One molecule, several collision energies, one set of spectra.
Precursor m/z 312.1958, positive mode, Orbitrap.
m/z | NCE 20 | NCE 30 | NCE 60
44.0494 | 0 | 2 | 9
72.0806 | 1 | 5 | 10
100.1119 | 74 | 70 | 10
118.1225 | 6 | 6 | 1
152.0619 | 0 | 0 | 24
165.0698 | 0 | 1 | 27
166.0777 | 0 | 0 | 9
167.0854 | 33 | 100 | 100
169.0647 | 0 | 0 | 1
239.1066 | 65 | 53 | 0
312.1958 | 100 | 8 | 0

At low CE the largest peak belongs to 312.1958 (C20H26NO2+); by high CE, 167.0854 (C13H11+) is largest.
1. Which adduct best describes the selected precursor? [M+H]+
2. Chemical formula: C20H25NO2
3. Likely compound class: Benzenoids > Benzene and substituted derivatives > Diphenylmethanes
4. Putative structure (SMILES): CCN(CC)CCOC(=O)C(c1ccccc1)c1ccccc1
5. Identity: adiphenine
